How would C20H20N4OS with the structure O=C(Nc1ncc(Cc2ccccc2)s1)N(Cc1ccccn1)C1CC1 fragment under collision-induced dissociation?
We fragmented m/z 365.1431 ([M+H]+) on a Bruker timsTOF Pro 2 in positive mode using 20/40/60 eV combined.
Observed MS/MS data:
217.044 697 C11H9N2OS+
175.087 191 C10H11N2O+
149.108 999 C9H13N2+
147.027 21
132.081 64 C9H10N+
117.058 33 C8H7N+
94.065 21 C6H8N+
93.058 135 C6H7N+
92.050 280 C6H6N+
91.055 155 C7H7+
85.971 23
